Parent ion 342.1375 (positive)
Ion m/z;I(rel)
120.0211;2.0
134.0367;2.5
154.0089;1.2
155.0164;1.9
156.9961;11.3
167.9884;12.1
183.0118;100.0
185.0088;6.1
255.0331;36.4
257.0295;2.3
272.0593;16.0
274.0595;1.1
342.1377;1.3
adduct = [M+H]+
formula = C16H23NO5S
precursor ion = C16H24NO5S+
smiles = C(C)(C)(CC)NC(=O)CCS(=O)(=O)c1ccc2c(c1)OCCO2
instrument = Bruker timsTOF Pro 2
collision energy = 20/40/60 eV combined
ccs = 184.3
